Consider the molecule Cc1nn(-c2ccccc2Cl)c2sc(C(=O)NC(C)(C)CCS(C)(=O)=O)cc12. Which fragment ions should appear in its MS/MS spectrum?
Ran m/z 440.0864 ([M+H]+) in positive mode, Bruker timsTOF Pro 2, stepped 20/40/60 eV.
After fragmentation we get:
**s above 30% of base peak** 440.0882
**m 5-30%** 213.0484 241.0440 249.0249 256.0547 257.0623 275.0048 405.1184
Collision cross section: 206.2
